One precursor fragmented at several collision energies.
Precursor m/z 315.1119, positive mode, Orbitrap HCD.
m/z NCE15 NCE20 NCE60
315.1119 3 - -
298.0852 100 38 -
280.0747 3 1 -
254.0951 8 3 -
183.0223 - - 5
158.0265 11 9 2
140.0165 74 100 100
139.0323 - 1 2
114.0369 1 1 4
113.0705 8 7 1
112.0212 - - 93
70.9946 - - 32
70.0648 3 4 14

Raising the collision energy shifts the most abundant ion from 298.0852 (C12H16N3O4S+) to 140.0165 (C6H6NOS+).
By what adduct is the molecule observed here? [M+H]+
Fragmentation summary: 298.0852 C12H16N3O4S+; 140.0165 C6H6NOS+; 112.0212 C5H6NS+; 70.0648 C4H8N+
Which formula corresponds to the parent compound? C12H18N4O4S
Proposed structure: Cc1nc(C)c(C(=O)NC(CCCNC(N)=O)C(=O)O)s1
